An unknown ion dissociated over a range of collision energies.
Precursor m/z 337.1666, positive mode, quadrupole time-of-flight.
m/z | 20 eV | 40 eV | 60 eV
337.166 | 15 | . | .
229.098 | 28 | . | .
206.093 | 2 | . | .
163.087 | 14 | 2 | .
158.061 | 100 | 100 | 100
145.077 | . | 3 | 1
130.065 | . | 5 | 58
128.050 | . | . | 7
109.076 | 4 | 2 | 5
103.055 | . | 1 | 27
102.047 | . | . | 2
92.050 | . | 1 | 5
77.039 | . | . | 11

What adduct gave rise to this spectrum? [M+H]+. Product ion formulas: 229.098 C13H13N2O2+; 163.087 C9H11N2O+; 158.061 C10H8NO+; 130.065 C9H8N+; 77.039 C6H5+. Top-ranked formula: C19H20N4O2. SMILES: Cc1ccc(NC(=O)CCNC(=O)c2cn(C)c3ccccc23)nc1.
